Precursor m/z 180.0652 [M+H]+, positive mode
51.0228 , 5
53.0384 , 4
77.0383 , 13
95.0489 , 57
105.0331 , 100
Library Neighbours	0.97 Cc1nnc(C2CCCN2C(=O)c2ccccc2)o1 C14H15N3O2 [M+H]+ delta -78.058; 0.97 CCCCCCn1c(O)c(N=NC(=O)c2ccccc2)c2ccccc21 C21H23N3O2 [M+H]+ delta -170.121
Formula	C9H9NO3
Fragments	105.0331 C7H5O+; 77.0383 C6H5+
Diagnostic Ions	105.0331 = benzoyl; 77.0383 = phenyl
Class	Benzoic acids and derivatives
Smiles	O=C(O)CNC(=O)c1ccccc1
Name	Hippuric acid
Instrument	Orbitrap ID-X
Collision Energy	NCE 15/20/60 merged
